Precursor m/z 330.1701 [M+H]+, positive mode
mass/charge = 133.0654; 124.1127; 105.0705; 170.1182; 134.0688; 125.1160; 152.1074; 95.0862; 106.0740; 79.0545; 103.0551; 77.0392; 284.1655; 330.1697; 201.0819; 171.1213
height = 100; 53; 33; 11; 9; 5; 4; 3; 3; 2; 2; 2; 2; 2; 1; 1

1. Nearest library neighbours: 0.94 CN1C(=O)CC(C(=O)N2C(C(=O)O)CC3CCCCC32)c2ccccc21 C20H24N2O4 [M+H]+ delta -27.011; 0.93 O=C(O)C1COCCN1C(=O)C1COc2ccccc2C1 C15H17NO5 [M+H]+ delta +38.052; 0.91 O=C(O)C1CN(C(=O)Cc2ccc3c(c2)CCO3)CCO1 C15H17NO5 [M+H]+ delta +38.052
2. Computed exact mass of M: 329.1627
3. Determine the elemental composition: C19H23NO4
4. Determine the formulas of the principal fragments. 170.1182 C9H16NO2+; 152.1074 C9H14NO+; 133.0654 C9H9O+; 124.1127 C8H14N+; 105.0705 C8H9+
5. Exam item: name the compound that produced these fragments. rac-(3aR,7aR)-2-(3,4-dihydro-2H-1-benzopyran-4-carbonyl)-octahydro-1H-isoindole-3a-carboxylic acid
6. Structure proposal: O=C(C1CCOc2ccccc21)N1CC2CCCCC2(C(=O)O)C1
7. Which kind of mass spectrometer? Bruker timsTOF Pro 2
8. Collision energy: 40 eV
9. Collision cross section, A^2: 176.7
